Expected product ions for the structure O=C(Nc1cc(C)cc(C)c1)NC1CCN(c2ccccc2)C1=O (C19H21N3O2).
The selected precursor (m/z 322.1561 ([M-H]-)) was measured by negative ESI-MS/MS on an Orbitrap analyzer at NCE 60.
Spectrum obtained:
mz:120.082 int:100 ion:C8H10N-
mz:92.051 int:20 ion:C6H6N-
mz:41.998 int:64 ion:CNO-
